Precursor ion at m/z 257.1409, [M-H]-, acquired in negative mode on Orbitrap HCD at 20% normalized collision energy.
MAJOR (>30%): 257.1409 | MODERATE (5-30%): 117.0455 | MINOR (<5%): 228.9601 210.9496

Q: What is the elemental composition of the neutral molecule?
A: C14H18N4O
Q: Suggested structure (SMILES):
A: O=C(NCC1CCCNC1)c1n[nH]c2ccccc12
